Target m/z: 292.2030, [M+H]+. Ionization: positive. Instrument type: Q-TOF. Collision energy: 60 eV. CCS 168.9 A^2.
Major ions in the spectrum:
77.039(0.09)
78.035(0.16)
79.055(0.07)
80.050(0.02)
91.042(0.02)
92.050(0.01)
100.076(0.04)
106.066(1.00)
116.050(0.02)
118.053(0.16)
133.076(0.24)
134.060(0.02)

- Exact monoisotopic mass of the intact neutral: 291.1947
- Deduce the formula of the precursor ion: C16H26N3O2+
- Key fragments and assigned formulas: 133.076 C8H9N2+, 118.053 C7H6N2+, 106.066 C7H8N+, 78.035 C5H4N+, 77.039 C6H5+
- Composition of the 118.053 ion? C7H6N2+
- Which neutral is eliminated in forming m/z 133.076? C8H17NO2
- What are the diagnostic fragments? 100.076 = methylene-morpholinium
- Anyone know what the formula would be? C16H25N3O2
- What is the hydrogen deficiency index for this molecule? 6
- Detected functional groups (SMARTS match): amide; tertiary amine; pyridine; morpholine
- Candidate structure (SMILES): CCc1cccnc1C(=O)NCC(C)CN1CCOCC1
